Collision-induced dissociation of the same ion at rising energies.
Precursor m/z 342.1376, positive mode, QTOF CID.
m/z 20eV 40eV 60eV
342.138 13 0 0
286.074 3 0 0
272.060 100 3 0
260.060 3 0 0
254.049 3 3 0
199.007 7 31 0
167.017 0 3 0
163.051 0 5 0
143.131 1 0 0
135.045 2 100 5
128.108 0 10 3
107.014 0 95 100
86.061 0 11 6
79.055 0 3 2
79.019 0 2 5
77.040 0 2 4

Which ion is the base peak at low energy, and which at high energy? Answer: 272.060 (C11H14NO5S+) and 107.014 (C6H3O2+), respectively.
Fragmented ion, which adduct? [M+H]+. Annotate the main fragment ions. 272.060 C11H14NO5S+, 199.007 C8H7O4S+, 135.045 C8H7O2+, 128.108 C7H14NO+, 107.014 C6H3O2+, 86.061 C4H8NO+. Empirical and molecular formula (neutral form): C16H23NO5S. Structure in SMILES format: CC(C)(C)C1CN(S(=O)(=O)c2cccc3c2OCCO3)CCO1.
